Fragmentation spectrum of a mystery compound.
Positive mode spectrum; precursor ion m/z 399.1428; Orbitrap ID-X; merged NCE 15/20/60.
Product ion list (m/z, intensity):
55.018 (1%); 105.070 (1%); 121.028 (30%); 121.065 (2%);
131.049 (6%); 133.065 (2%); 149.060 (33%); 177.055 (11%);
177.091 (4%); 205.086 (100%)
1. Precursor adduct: [M+H]+
2. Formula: C22H22O7
3. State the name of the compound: 2-(2,3-dihydro-1,4-benzodioxin-6-yl)-2-oxoethyl 4-(4-ethoxyphenyl)-4-oxobutanoate
4. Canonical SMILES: CCOc1ccc(C(=O)CCC(=O)OCC(=O)c2ccc3c(c2)OCCO3)cc1
